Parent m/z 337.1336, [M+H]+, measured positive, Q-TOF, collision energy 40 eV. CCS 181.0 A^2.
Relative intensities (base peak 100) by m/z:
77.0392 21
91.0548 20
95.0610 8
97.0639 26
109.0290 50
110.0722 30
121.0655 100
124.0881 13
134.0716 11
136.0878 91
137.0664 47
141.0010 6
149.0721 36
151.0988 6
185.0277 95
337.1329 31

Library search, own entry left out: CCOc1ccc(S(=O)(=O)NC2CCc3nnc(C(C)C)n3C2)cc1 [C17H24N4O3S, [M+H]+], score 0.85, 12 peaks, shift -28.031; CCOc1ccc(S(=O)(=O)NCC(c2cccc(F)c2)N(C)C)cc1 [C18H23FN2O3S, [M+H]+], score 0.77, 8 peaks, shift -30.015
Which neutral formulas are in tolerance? C10H23F2N2O6P (+0.4 ppm), C15H20N4O3S (+2.1 ppm), C12H22Cl2N6O (+9.2 ppm), C12H16N8O4 (-9.3 ppm), C13H19F3N4OS (+9.4 ppm); 65 CHNOPSFCl formulas within 10 ppm
So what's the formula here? C15H20N4O3S
Annotate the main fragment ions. 185.0277 C8H9O3S+, 136.0878 C7H10N3+, 121.0655 C8H9O+, 110.0722 C5H8N3+, 77.0392 C6H5+
Anything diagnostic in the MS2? 77.0392 = phenyl
Write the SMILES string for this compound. c1(C)nnc2n1CC(NS(=O)(=O)c1ccc(OCC)cc1)CC2
